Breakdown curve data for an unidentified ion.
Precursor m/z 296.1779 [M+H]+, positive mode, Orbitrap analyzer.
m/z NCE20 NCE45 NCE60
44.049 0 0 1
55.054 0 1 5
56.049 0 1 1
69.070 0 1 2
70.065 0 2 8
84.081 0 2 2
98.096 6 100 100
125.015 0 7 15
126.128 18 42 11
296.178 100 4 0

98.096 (C6H12N+) becomes the base peak at high energy, while 296.178 (C17H27ClNO+) holds that role at low energy.
Which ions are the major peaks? 126.128 C8H16N+; 125.015 C7H6Cl+; 98.096 C6H12N+. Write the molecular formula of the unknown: C17H26ClNO. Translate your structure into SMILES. Clc1ccc(CCCOCCCN2CCCCC2)cc1. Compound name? Pitolisant.
